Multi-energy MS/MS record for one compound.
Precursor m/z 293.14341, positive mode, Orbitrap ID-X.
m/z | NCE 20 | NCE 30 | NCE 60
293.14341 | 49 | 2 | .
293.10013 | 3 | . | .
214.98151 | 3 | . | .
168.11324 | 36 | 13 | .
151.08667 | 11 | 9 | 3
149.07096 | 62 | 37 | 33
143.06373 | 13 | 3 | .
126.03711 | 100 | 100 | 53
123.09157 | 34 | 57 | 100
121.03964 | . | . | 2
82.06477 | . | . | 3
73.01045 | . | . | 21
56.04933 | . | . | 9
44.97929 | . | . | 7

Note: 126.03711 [C6H8NS+] is the top peak at low CE, replaced by 123.09157 [C7H11N2+] once the energy is high.
{"adduct": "[M+H]+", "formula": "C14H20N4OS", "smiles": "Cc1csc(C(C)NC(=O)Cc2c(C)nn(C)c2C)n1"}
